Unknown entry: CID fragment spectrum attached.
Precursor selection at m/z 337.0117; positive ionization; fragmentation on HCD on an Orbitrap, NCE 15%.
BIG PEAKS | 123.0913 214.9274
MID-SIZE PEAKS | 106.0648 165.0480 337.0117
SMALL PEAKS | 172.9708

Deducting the [M+H]+ adduct from the precursor gives 337.0117 - 1.0073 = 336.0044 Da.
The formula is C13H13BrN4S (0.0 ppm, RDBE 9).
Candidate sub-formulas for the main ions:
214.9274 C6H4BrN2S+, loss of C7H10N2
172.9708 C5H6BrN2+, loss of C8H8N2S
165.0480 C8H9N2S+, loss of C5H5BrN2
106.0648 C7H8N+, loss of C6H6BrN3S
Solution: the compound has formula C13H13BrN4S and SMILES SC(=NCCc1ccccn1)Nc1ccc(Br)cn1.
